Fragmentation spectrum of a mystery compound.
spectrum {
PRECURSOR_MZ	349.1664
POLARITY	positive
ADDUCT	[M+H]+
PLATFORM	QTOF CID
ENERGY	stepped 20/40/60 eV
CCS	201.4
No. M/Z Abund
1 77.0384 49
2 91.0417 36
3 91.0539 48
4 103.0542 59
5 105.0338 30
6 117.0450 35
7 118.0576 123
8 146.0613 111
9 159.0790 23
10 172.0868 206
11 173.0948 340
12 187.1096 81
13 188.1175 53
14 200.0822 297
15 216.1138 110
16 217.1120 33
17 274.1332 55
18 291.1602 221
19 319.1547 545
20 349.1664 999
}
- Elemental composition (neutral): C20H20N4O2
- Which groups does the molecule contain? amide, benzene ring
- What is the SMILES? CCc1nc(-c2ccc(C(=O)NC3(c4ccccc4)COC3)cc2)n[nH]1
